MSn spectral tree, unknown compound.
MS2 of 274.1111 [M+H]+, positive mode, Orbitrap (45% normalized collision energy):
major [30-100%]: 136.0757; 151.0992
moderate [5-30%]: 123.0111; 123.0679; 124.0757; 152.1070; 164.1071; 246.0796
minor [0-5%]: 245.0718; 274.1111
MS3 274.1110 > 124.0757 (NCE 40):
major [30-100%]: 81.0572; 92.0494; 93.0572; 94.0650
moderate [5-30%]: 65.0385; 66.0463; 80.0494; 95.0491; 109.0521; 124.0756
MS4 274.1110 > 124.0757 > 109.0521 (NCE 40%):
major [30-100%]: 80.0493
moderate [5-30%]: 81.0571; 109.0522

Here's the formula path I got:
C12H20NO4S+ -(C5H10O3S)-> C7H10NO+ -(CH3)-> C6H7NO+
Question: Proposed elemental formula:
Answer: C12H19NO4S
Question: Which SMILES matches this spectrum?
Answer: CCN(CCCS(=O)(=O)O)c1cccc(OC)c1
